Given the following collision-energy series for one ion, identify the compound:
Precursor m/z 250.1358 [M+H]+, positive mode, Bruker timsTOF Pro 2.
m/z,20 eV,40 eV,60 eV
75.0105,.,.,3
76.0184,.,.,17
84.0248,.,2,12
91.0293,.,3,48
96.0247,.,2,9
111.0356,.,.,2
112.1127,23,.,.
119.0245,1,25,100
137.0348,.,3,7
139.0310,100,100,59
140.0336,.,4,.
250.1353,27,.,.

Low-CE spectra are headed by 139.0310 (C6H4FN2O+); high-CE spectra are headed by 119.0245 (C6H3N2O+).
{"fragments": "139.0310 C6H4FN2O+, 119.0245 C6H3N2O+, 112.1127 C7H14N+, 91.0293 C5H3N2+, 76.0184 C5H2N+", "formula": "C13H16FN3O", "smiles": "O=C(Nc1ccc(F)nc1)N1CC(C2CCC2)C1"}
